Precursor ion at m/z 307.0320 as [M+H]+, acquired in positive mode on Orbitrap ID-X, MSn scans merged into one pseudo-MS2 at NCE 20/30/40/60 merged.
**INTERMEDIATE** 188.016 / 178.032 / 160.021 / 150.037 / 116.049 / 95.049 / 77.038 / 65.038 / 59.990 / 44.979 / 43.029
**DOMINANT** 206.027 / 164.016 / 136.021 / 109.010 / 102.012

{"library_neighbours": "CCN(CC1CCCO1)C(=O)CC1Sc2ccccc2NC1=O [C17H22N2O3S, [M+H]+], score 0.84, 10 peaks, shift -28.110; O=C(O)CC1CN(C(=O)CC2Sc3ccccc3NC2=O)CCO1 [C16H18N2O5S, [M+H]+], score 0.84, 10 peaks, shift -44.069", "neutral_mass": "306.0245", "formula": "C12H10N4O2S2", "smiles": "O=C(CC1Sc2ccccc2NC1=O)Nc1nncs1", "name": "2-(3-oxo-3,4-dihydro-2H-1,4-benzothiazin-2-yl)-N-(1,3,4-thiadiazol-2-yl)acetamide"}
